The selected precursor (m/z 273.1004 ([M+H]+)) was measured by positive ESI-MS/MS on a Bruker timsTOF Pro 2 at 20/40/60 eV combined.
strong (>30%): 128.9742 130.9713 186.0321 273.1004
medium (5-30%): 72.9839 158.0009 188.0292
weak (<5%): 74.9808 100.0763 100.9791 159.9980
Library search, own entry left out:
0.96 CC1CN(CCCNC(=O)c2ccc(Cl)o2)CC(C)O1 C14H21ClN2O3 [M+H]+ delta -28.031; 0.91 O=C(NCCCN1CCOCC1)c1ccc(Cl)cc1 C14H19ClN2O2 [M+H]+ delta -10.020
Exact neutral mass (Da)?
272.0928
Formula:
C12H17ClN2O3
Can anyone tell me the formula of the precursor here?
C12H18ClN2O3+
Which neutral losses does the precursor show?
C4H9NO (morpholine) to 186.0321
Give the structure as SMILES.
O=C(NCCCN1CCOCC1)c1ccc(Cl)o1
